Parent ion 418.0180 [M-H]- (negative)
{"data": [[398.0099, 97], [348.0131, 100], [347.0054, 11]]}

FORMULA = C17H10F5NO4S
FRAGMENTS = 398.0099 C17H8F4NO4S-
NEUTRAL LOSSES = FH (hydrogen fluoride) to 398.0099
CLASS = Organooxygen compounds / Ethers
SMILES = N#Cc1cc(F)cc(Oc2ccc(S(=O)(=O)C(F)F)c3c2CC(F)(F)C3O)c1
NAME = (Rac)-PT2399
INSTRUMENT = Orbitrap ID-X
COLLISION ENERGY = NCE 15
